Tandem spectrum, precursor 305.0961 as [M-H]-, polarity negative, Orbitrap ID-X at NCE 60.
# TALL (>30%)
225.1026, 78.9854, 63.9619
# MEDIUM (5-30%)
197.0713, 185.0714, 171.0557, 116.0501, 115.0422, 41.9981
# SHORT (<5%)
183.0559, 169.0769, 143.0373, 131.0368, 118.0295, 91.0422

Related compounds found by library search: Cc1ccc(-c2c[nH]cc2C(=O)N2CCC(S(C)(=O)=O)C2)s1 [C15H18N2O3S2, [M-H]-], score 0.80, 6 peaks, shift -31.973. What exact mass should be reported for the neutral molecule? 306.1038. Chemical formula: C15H18N2O3S. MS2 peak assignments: 225.1026 C14H13N2O-, 171.0557 C10H7N2O-, 115.0422 C8H5N-, 78.9854 CH3O2S-, 63.9619 O2S-. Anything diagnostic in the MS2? 41.9981 = cyanate. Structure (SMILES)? CS(=O)(=O)C1CCCN(C(=O)c2ccc3cc[nH]c3c2)C1.
